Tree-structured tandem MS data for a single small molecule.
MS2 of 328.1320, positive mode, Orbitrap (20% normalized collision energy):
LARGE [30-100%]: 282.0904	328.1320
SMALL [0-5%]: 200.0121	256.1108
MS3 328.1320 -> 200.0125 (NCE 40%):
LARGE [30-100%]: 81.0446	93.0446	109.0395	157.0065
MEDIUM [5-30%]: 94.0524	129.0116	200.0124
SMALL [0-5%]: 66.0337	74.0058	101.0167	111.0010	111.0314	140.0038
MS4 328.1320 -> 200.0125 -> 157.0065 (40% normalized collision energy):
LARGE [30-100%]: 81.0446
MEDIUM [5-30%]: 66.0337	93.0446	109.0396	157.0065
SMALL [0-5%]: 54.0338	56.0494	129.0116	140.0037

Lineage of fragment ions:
C14H22N3O4S+ -(C8H16O)-> C6H6N3O3S+ -(CHNO)-> C5H5N2O2S+
Adduct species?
[M+H]+
Formula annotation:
C14H21N3O4S
Translate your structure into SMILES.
CCOC(=O)NS(=O)(=O)c1cnccc1NC1CCCCC1
Q: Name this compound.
ethyl [4-(cyclohexylamino)-3-pyridinyl]sulfonylcarbamate
